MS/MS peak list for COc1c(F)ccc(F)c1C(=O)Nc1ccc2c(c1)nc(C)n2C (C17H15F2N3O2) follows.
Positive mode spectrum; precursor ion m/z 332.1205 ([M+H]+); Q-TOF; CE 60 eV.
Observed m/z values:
- over 30%: 188.0823; 161.0953; 146.0717
- 5 to 30%: 173.0588; 147.0557; 145.0661; 134.0842
- up to 5%: 172.0502; 160.0870; 156.0023; 119.0608
